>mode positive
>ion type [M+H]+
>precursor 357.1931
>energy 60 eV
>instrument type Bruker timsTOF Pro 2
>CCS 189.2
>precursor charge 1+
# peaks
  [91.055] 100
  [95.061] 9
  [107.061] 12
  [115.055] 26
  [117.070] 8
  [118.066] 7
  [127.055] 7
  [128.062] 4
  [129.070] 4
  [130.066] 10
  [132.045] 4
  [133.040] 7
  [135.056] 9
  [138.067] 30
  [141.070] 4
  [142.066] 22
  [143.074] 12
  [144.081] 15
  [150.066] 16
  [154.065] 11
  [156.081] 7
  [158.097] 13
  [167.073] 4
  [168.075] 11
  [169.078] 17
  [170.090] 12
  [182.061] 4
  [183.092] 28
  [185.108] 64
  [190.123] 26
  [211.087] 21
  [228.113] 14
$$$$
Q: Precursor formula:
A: C19H25N4O3+
Q: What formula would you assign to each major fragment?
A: 190.123 C12H16NO+; 185.108 C12H13N2+; 183.092 C12H11N2+; 138.067 C6H8N3O+; 91.055 C7H7+
Q: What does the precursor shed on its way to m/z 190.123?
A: C7H9N3O2
Q: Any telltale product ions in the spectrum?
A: 91.055 = benzyl/tropylium
Q: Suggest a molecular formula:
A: C19H24N4O3
Q: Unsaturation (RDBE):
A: 10
Q: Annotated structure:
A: Cn1cc(NC(=O)C(c2ccccc2)N2CCC(O)CC2)cc1C(N)=O
Q: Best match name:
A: 4-[2-(4-hydroxypiperidin-1-yl)-2-phenylacetamido]-1-methyl-1H-pyrrole-2-carboxamide
